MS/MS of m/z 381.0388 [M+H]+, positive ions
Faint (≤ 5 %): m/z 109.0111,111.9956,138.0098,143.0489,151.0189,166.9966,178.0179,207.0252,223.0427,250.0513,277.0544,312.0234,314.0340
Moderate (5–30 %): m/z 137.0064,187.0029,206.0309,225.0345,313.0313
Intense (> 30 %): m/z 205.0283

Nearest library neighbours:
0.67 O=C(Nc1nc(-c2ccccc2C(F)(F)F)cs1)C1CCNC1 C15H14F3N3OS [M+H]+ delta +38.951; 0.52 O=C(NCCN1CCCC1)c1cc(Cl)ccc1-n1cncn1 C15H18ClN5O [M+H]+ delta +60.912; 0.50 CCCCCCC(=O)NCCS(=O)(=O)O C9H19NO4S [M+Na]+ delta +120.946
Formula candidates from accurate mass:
C11H8F4N6O3S (+0.1 ppm), C16H11ClF2N4OS (+1.3 ppm), C14H10FN4O6P (-1.8 ppm), C14H10F5N2O3P (-8.9 ppm); 203 CHNOPSFCl formulas within 10 ppm
So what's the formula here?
C16H11ClF2N4OS
What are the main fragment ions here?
313.0313 C15H10ClN4S+, 277.0544 C15H9N4S+, 187.0029 C8H5F2OS+, 137.0064 C7H5OS+, 109.0111 C6H5S+
Give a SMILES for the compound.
c1ccc(C(=O)Nc2ccn(-c3ncccc3Cl)n2)c(SC(F)F)c1
Instrument:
Bruker timsTOF Pro 2
Energy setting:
40 eV
Collision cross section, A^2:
179.5
